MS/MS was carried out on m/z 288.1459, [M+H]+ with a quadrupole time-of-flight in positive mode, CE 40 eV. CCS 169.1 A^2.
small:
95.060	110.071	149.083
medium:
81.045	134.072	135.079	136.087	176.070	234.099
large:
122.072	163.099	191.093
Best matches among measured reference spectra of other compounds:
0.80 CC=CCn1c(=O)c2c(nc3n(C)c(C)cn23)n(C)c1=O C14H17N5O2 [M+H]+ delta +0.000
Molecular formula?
C14H17N5O2
MS2 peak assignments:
234.099 C10H12N5O2+
Any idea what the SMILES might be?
CC=CCn1c(=O)c2c(nc3[nH]c(C)c(C)n32)n(C)c1=O
